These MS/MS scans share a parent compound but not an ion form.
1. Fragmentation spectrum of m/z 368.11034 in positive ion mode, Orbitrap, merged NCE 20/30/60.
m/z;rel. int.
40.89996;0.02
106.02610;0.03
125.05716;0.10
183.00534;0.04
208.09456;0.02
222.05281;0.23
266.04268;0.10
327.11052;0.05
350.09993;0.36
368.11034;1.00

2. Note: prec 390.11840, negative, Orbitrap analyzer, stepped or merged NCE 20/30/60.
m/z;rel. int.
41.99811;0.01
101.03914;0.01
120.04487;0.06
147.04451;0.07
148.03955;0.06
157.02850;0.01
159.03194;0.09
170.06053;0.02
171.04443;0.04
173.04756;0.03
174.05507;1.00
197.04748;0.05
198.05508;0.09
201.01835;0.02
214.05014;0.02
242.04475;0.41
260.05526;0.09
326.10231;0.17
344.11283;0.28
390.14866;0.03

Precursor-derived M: 345.1211 from 368.11034 as [M+Na]+; 345.1202 from 390.11840 as [M+HCOO]-.
- Candidate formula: C18H19NO6
- Main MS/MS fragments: from the [M+HCOO]- precursor, 344.11283 C18H18NO6-, 326.10231 C18H16NO5-, 242.04475 C13H8NO4-, 174.05507 C10H8NO2-, 159.03194 C9H5NO2-
- Enter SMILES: CC1=C(C(=O)OCC2CCCO2)C2(O)C(=O)c3ccccc3C2(O)N1
